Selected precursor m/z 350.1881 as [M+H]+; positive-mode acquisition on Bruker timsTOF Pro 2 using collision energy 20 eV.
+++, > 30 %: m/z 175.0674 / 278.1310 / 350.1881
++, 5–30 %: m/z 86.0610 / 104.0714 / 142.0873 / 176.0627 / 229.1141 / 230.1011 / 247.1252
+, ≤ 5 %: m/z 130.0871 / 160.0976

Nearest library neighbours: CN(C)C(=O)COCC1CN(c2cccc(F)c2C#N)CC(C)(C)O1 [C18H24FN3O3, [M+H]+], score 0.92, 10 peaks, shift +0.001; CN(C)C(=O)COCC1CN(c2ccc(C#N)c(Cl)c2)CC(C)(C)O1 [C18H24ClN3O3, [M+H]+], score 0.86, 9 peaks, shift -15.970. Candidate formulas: C13H27F4N3OS (-0.8 ppm), C18H24FN3O3 (+1.9 ppm), C21H23N3O2 (+5.1 ppm), C11H21F2N9O2 (+6.3 ppm), C26H23N (-6.4 ppm); 39 CHNOPSFCl formulas within 10 ppm. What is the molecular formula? C18H24FN3O3. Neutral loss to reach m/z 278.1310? C4H8O. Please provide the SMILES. CN(C)C(=O)COCC1CN(c2ccc(F)cc2C#N)CC(C)(C)O1.
